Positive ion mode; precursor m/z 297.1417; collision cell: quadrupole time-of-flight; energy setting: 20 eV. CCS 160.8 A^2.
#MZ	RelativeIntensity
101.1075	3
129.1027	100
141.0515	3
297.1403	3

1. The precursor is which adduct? [M+H]+
2. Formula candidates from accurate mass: C10H24N4O2S2 (+1.2 ppm), C15H18F2N2O2 (+2.7 ppm), C13H23F2O3P (-2.9 ppm), C20H21Cl (+4.2 ppm), C18H17FN2O (+6.5 ppm); 26 CHNOPSFCl formulas within 10 ppm
3. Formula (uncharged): C15H18F2N2O2
4. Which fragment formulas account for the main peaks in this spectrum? 141.0515 C8H7F2+; 129.1027 C6H13N2O+
5. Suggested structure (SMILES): CN1CCC(N(C)C(=O)CCc2ccc(F)c(F)c2)C1=O
6. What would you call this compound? 3-(3,4-difluorophenyl)-N-methyl-N-(1-methyl-2-oxopyrrolidin-3-yl)propanamide
